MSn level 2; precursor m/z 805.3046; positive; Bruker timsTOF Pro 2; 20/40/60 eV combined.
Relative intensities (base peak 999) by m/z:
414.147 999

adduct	[2M+Na]+
formula	C19H25N3O4S
